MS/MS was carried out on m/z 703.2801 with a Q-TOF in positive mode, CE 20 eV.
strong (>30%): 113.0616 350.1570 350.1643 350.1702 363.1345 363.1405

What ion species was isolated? [2M+Na]+
What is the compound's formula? C16H24N2O4S
Give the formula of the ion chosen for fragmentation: C32H48N4NaO8S2+
RDBE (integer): 6
Functional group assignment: sulfone, methoxy, urea, benzene ring
Assigned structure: COc1ccccc1C(C)(C)NC(=O)NC1CCCS(=O)(=O)C1
